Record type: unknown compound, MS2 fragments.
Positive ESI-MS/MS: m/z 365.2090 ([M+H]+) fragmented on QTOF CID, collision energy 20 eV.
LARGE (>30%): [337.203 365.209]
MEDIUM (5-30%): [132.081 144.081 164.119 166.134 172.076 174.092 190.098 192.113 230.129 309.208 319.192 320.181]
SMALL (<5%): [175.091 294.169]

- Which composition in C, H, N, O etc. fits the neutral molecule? C20H24N6O
- Give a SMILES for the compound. Cc1cc(C2CCCN(C(=O)c3nnn(-c4cccc(C)c4)c3C)C2)[nH]n1
- Proper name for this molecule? 1-[5-methyl-1-(3-methylphenyl)-1H-1,2,3-triazole-4-carbonyl]-3-(3-methyl-1H-pyrazol-5-yl)piperidine
